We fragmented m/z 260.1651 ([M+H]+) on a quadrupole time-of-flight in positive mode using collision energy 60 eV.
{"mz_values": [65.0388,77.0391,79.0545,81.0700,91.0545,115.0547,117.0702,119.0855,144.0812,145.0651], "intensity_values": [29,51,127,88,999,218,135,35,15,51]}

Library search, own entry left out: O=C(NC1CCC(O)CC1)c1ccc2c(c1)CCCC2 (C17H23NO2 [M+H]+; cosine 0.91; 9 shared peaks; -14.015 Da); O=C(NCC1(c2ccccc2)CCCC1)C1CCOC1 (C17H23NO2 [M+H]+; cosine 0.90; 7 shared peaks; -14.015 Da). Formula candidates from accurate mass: C13H22FNO3 (-2.1 ppm), C16H21NO2 (+2.3 ppm), C6H19F2N7O2 (+3.8 ppm), C11H21F4NO (+7.3 ppm), C9H18FN7O (+8.2 ppm); 7 CHNOPSFCl formulas within 10 ppm. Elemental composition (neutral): C16H21NO2. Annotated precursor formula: C16H22NO2+. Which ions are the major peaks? 117.0702 C9H9+, 115.0547 C9H7+, 91.0545 C7H7+. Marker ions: 91.0545 = benzyl/tropylium, 77.0391 = phenyl. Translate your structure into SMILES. C1CCc2ccc(C(=O)NC3CCC(O)CC3)cc21.
